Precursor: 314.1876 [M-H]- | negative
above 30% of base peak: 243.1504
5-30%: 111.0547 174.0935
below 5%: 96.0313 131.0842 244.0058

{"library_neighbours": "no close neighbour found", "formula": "C18H25N3O2", "fragments": "243.1504 C15H19N2O-; 174.0935 C11H12NO-; 111.0547 C5H7N2O-; 96.0313 C4H4N2O-", "smiles": "Cc1ccc(C(=O)NC2CCN(C(=O)NCC)C2)c2c1CCC2", "name": "N-ethyl-3-(7-methyl-2,3-dihydro-1H-indene-4-amido)pyrrolidine-1-carboxamide", "instrument": "Bruker timsTOF Pro 2", "collision_energy": "40 eV", "ccs": "187.7"}
